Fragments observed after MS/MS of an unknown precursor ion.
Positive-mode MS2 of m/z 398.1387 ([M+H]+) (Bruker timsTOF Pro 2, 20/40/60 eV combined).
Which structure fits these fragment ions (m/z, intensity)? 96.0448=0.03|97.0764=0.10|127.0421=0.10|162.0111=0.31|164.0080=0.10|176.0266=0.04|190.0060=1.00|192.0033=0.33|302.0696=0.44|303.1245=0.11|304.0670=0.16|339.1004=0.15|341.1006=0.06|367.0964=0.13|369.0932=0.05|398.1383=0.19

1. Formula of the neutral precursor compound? C20H20ClN5O2
2. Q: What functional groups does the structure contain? amide, lactam, benzene ring, pyridine, pyrazole, aryl chloride
3. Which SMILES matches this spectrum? Cc1c(C2C(NC(=O)c3c(Cl)ccc4ccncc34)CC(=O)N2C)cnn1C
